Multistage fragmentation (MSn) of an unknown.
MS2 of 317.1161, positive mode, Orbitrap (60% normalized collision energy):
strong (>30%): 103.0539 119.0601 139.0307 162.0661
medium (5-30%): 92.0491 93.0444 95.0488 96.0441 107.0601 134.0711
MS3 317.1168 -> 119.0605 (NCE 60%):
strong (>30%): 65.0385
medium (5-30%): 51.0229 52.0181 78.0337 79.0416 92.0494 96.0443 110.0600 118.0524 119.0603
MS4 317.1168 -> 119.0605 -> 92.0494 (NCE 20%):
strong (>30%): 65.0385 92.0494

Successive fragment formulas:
C16H18ClN4O+ -(C9H11ClN2O)-> C7H7N2+ -(CHN)-> C6H6N+
adduct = [M+H]+
formula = C16H17ClN4O
smiles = CC(NC(=O)N1CCc2nccnc2C1)c1cccc(Cl)c1
